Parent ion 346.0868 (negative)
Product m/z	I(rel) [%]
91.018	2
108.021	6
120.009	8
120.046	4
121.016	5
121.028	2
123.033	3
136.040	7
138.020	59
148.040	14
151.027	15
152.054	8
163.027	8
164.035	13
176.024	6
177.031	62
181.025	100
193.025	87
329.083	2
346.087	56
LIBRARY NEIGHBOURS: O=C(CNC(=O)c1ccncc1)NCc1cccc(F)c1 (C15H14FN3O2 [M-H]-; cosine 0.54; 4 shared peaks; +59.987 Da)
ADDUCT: [M-H]-
FORMULA: C16H17N3O4S
SMILES: O=[N+]([O-])c1ccc(C(=O)NCCc2nc3c(s2)CCCC3)cc1O
NAME: 3-hydroxy-4-nitro-N-[2-(4,5,6,7-tetrahydro-1,3-benzothiazol-2-yl)ethyl]benzamide
INSTRUMENT: Bruker timsTOF Pro 2
COLLISION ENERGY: 40 eV
CCS: 180.6
